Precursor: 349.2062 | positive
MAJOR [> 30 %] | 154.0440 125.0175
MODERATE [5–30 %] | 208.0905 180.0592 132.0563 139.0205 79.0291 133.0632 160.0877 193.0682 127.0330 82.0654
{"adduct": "[M+H]+", "candidate_formulas": "C18H34ClO2P (+1.2 ppm), C18H28N4OS (+1.6 ppm), C19H29N2O2P (+6.5 ppm), C10H27ClF2N8O (+7.1 ppm); 31 CHNOPSFCl formulas within 10 ppm", "formula": "C18H28N4OS", "fragments": "208.0905 C10H14N3S+; 180.0592 C8H10N3S+; 160.0877 C9H10N3+; 154.0440 C6H8N3S+; 133.0632 C9H9O+; 132.0563 C7H6N3+; 125.0175 C5H5N2S+; 79.0291 C4H3N2+", "smiles": "CSc1ccc(N2CCC(NC(=O)CC3CCCCC3)CC2)nn1", "name": "2-cyclohexyl-N-{1-[6-(methylsulfanyl)pyridazin-3-yl]piperidin-4-yl}acetamide", "instrument": "Bruker timsTOF Pro 2", "collision_energy": "60 eV", "ccs": "190.4"}
